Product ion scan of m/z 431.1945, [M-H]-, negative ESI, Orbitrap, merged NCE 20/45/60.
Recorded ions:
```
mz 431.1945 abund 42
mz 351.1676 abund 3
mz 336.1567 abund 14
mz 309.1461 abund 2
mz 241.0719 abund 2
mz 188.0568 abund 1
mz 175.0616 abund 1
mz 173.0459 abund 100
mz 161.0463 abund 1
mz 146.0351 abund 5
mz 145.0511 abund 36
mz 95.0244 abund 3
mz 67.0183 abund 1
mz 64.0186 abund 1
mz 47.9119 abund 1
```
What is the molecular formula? C22H24N8O2
Suggested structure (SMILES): O=C(CCc1nnc2ccc(NCc3ccco3)nn12)N1CCN(c2ccccn2)CC1
